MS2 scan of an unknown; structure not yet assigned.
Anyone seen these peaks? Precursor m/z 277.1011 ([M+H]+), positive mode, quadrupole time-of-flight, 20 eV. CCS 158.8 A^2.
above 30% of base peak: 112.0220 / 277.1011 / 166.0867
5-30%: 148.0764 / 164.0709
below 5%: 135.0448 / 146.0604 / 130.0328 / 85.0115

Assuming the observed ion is [M+H]+, M is 277.1011 - 1.0073 = 276.0938 Da.
35 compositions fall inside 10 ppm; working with C14H16N2O2S (+2.1 ppm; RDBE 8).
Subformula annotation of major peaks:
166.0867 C9H12NO2+, loss of C5H5NS
164.0709 C9H10NO2+, loss of C5H7NS
148.0764 C9H10NO+, loss of C5H7NOS
146.0604 C9H8NO+, loss of C5H9NOS
135.0448 C8H7O2+, loss of C6H10N2S
112.0220 C5H6NS+, loss of C9H11NO2
Give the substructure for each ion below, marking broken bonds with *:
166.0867 *N(C)Cc1ccccc1C(=O)O
164.0709 *N(C)Cc1ccccc1C(=O)O
148.0764 *C(=O)c1ccccc1CN(*)C
146.0604 *C(=O)c1ccccc1CN(*)C
Note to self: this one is Cc1ncsc1CN(C)Cc1ccccc1C(=O)O, C14H16N2O2S.
